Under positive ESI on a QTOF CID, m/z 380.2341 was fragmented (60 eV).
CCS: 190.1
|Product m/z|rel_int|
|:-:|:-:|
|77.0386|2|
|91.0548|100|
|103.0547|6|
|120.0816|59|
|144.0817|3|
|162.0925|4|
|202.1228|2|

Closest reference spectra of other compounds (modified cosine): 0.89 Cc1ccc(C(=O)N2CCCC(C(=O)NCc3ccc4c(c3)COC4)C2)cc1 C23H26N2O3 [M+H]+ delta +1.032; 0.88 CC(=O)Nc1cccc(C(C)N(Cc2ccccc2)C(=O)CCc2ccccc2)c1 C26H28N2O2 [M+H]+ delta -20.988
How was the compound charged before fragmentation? [M+H]+
Best-fit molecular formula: C23H29N3O2
Product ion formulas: 162.0925 C10H12NO+; 120.0816 C8H10N+; 103.0547 C8H7+; 91.0548 C7H7+
Class-specific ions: 91.0548 = benzyl/tropylium, 77.0386 = phenyl
Unsaturation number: 11
Identify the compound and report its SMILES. C1CC(C(=O)NC(C)c2cccc(NC(C)=O)c2)CCN1Cc1ccccc1
